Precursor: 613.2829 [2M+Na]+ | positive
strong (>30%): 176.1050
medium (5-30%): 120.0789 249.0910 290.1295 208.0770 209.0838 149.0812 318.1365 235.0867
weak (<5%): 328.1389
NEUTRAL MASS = 295.1467
FORMULA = C13H21N5OS
RDBE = 6
SMILES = C(=O)(C(C)Sc1nnnn1CC=C)N1CCCCCC1
INSTRUMENT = Bruker timsTOF Pro 2
COLLISION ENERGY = 60 eV
CCS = 242.1
